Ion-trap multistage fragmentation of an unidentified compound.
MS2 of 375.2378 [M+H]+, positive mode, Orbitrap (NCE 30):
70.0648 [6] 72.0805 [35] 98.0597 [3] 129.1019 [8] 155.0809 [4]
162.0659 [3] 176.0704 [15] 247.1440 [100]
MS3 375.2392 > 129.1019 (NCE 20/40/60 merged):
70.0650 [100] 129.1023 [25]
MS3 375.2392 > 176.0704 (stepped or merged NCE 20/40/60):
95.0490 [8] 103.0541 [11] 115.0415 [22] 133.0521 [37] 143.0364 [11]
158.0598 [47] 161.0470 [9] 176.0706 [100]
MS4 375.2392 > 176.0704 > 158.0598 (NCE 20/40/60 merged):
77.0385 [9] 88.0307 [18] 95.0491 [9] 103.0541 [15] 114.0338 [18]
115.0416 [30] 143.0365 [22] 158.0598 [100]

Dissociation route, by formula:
C20H31N4O3+ -(C14H18N2O2)-> C6H13N2O+
C20H31N4O3+ -(C10H21N3O)-> C10H10NO2+ -(H2O)-> C10H8NO+
{"formula": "C20H30N4O3", "name": "N1-[2-(3-methoxyphenyl)-2-(pyrrolidin-1-yl)ethyl]-N2-methylpyrrolidine-1,2-dicarboxamide", "smiles": "CNC(=O)C1CCCN1C(=O)NCC(c1cccc(OC)c1)N1CCCC1"}
